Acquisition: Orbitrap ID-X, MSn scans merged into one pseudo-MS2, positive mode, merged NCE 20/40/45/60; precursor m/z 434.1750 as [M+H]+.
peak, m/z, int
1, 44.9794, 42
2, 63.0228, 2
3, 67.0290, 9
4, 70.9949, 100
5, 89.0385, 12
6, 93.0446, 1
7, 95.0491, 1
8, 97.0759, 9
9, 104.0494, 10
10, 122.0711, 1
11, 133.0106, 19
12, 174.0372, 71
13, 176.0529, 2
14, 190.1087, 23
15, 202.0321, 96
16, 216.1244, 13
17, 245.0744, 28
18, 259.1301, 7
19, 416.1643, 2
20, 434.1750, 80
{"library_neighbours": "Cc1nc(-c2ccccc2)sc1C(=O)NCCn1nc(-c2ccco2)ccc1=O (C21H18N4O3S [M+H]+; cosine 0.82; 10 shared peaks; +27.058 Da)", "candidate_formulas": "C22H23N7OS (-1.7 ppm), C19H32NO6PS (-2.5 ppm), C19H29FNO7P (+2.7 ppm); 80 CHNOPSFCl formulas within 5 ppm", "formula": "C22H23N7OS", "groups": "amide; benzene ring; pyrazole; thiazole; pyrimidine", "smiles": "Cc1cc(C)n(-c2cc(NCCNC(=O)c3sc(-c4ccccc4)nc3C)ncn2)n1"}
